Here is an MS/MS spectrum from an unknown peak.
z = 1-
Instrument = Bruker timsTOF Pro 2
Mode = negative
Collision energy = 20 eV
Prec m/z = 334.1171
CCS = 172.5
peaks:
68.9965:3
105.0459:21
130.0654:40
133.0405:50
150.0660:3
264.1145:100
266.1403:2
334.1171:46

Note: [M-H]- assumed; M = 334.1171 + 1.0073 = 335.1244 Da.
Taking C17H16F3N3O from the 59 candidates at 10 ppm (-0.5 ppm error, RDBE 10).
Assigned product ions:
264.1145 C16H14N3O-, loss of CHF3
133.0405 C7H5N2O-, loss of C10H10F3N
130.0654 C9H8N-, loss of C8H7F3N2O
105.0459 C6H5N2-, loss of C11H10F3NO
68.9965 CF3-, loss of C16H15N3O
Parts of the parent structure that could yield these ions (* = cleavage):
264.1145 *C1(NC(=O)NCc2cccnc2)CCc2ccccc21
133.0405 *C(=O)NCc1cccnc1
130.0654 *NC1(*)CCc2ccccc21
105.0459 *NCc1cccnc1
What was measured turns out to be N(C(=O)NCc1cccnc1)C1(C(F)(F)F)CCc2ccccc21, i.e. C17H16F3N3O.
